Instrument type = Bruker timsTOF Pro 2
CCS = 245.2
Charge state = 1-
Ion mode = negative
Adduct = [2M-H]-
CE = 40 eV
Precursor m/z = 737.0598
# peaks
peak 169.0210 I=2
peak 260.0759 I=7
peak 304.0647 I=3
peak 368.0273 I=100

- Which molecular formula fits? C15H15NO6S2
- What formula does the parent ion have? C30H29N2O12S4-
- Ring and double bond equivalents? 9
- Top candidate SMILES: CS(=O)(=O)c1ccc(S(=O)(=O)NCc2ccc(C(=O)O)cc2)cc1
